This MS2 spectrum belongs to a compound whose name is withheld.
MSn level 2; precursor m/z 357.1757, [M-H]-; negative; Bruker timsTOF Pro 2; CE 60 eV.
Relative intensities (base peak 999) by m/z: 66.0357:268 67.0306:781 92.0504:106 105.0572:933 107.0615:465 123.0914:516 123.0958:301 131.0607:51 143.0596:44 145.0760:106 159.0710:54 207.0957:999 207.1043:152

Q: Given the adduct [M-H]-, what is the neutral mass? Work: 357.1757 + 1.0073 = 358.1830 Da.
54 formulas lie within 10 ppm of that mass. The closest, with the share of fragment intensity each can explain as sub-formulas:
C19H26N4OS +0.7 ppm, 100%
C16H27FN4O2S -2.5 ppm, 100%
C17H31N2O2PS -3.9 ppm, 100%
C12H23FN10S +5.0 ppm, 100%
In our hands C19H26N4OS and C12H23FN10S covered the product ions equally; we went with C19H26N4OS (+0.7 ppm, RDBE 9).
Formulas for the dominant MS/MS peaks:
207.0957 C11H15N2S-, loss of C8H10N2O
145.0760 C9H9N2-, loss of C10H16N2OS
143.0596 C9H7N2-, loss of C10H18N2OS
131.0607 C8H7N2-, loss of C11H18N2OS
123.0914 C7H11N2-, loss of C12H14N2OS
107.0615 C6H7N2-, loss of C13H18N2OS
105.0572 C7H7N-, loss of C12H18N3OS
92.0504 C6H6N-, loss of C13H19N3OS
67.0306 C3H3N2-, loss of C16H22N2OS
Portions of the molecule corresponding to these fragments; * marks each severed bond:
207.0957 *Nc1cccc(CN2CCSCC2)c1
123.0914 *c1cnn(C(C)(C)C)c1
105.0572 *Cc1cccc(N*)c1
92.0504 *Nc1cccc(*)c1
Record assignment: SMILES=CC(C)(C)n1cc(C(=O)Nc2cccc(CN3CCSCC3)c2)cn1; formula=C19H26N4OS
Other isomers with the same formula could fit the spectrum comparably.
